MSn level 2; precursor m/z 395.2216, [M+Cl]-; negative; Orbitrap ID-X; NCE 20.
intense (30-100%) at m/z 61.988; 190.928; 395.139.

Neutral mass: 360.2525. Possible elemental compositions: C10H30F2N10O2 (+0.2 ppm), C20H32N4O2 (-0.9 ppm), C15H33ClN8 (+1.5 ppm); 9 CHNOPSFCl formulas within 5 ppm. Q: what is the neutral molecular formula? C20H32N4O2.
